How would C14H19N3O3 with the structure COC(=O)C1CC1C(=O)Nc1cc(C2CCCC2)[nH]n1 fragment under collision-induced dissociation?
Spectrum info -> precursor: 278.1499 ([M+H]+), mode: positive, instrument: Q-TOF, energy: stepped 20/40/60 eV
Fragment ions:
246.1247   100 C13H16N3O2+; 278.1507   96 C14H20N3O3+; 218.1297   32 C12H16N3O+; 260.1402   32 C14H18N3O2+; 190.1347   21 C11H16N3+; 152.1190   18 C8H14N3+; 228.1140   13 C13H14N3O+; 192.1141   12 C10H14N3O+; 150.0670   10 C7H8N3O+; 178.0984   9 C9H12N3O+; 84.0565   8 C3H6N3+; 99.0448   8 C5H7O2+; 200.1190   7 C12H14N3+; 110.0355   6 C4H4N3O+
CCS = 174.6
